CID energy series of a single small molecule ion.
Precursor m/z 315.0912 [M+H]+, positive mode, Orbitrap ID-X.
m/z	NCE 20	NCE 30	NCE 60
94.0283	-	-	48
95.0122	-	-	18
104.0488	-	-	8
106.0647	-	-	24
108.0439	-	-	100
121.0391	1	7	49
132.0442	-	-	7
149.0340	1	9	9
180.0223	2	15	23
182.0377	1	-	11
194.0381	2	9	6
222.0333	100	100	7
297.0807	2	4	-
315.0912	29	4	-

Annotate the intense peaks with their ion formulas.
222.0333 C9H8N3O2S+; 182.0377 C7H8N3OS+; 180.0223 C7H6N3OS+; 106.0647 C7H8N+
Suggest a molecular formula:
C15H14N4O2S
Structure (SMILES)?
Cn1c(SCC(=O)Nc2ccccc2)nnc1-c1ccco1
